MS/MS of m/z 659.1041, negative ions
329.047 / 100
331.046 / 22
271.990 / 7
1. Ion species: [2M-H]-
2. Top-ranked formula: C12H15ClN4O3S
3. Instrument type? Bruker timsTOF Pro 2
4. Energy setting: 40 eV
5. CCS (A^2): 242.8
